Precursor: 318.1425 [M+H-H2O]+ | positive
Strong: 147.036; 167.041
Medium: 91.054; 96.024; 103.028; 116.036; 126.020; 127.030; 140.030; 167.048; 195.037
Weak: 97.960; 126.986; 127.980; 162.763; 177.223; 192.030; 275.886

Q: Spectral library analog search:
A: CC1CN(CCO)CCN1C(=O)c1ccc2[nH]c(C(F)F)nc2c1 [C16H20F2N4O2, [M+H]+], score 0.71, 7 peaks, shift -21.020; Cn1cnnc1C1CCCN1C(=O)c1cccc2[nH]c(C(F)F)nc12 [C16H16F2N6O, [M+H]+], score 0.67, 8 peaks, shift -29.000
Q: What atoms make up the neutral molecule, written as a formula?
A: C17H19F2N3O2
Q: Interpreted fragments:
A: 195.037 C9H5F2N2O+; 167.041 C8H5F2N2+; 126.020 C8H2N2+; 116.036 C7H4N2+; 91.054 C7H7+
Q: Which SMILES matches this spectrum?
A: O=C(NCC1(C2(O)CCC2)CC1)c1c(C(F)F)nc2ccccn12
Q: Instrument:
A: Bruker timsTOF Pro 2
Q: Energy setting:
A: 60 eV
Q: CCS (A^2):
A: 167.8
